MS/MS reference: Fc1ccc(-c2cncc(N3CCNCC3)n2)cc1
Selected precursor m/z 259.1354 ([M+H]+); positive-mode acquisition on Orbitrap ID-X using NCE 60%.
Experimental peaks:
m/z 216.094;41|191.062;7|189.083;7|173.051;31|164.051;14|163.067;9|154.040;5|146.040;100|136.056;7|93.045;6|70.065;7|44.050;12.
